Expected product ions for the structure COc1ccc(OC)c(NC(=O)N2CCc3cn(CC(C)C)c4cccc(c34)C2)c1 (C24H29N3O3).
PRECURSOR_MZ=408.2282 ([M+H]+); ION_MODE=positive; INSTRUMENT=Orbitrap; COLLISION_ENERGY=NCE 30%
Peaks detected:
200.1433[9] [C14H18N+]
212.1434[5] [C15H18N+]
229.1701[13] [C15H21N2+]
255.1493[100] [C16H19N2O+]
